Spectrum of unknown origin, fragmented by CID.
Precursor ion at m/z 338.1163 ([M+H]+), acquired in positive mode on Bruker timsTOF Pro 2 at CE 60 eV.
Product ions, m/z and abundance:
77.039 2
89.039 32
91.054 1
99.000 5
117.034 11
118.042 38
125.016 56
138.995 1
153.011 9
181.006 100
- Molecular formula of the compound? C17H20ClNO4
- Which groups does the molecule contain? amide, alcohol, benzene ring, aryl chloride
- Canonical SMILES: C1COCCC12C(O)CC2NC(=O)c1cc(Cl)cc2c1OCC2
